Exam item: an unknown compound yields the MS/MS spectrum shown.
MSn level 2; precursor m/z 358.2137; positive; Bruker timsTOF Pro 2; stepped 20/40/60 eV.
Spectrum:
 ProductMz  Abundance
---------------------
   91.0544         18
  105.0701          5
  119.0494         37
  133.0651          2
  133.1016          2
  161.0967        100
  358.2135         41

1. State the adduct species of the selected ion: [M+H]+
2. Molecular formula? C20H27N3O3
3. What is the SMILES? Cc1noc(CC2(O)CCCN(Cc3cccc4c3OC(C)(C)C4)C2)n1
